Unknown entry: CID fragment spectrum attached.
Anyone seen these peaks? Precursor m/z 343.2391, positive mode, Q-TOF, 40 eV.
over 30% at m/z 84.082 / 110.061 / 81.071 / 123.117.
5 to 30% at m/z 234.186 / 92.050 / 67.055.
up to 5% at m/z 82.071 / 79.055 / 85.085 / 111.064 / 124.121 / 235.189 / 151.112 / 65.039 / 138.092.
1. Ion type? [M+H]+
2. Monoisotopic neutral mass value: 342.2307
3. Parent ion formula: C21H31N2O2+
4. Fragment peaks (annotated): 110.061 C6H8NO+; 84.082 C5H10N+; 81.071 C6H9+
5. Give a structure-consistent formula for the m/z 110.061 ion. C6H8NO+
6. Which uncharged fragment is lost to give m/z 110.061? C15H23NO
7. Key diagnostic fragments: 84.082 = tetrahydropyridinium (piperidine type)
8. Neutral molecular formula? C21H30N2O2
9. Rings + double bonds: 8
10. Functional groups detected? amide, pyridine, piperidine
11. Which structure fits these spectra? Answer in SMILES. C1CC(Oc2cc(C)ccn2)CCN1C(=O)C1CCC2(CCC2)CC1
